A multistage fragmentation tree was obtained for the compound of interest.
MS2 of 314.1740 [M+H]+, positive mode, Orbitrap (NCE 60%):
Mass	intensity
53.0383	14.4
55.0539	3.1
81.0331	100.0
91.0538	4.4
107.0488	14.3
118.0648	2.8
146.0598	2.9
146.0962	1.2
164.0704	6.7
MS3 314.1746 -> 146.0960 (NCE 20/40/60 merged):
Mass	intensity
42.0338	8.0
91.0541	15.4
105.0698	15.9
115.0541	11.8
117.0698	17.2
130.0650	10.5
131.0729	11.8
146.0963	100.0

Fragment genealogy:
C19H24NO3+ -(C9H12O3)-> C10H12N+
1. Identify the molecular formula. C19H23NO3
2. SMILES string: O=C(COc1ccc(C2CCCCC2)cc1)NCc1ccco1
